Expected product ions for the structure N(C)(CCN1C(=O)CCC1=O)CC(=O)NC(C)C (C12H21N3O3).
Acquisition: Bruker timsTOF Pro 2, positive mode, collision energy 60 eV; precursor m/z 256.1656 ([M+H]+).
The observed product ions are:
70.0290	3	C3H4NO+
70.0655	7	C4H8N+
72.0440	3	C3H6NO+
98.0611	61	C5H8NO+
109.0778	2	C6H9N2+
126.0561	100	C6H8NO2+
CCS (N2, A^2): 158.4
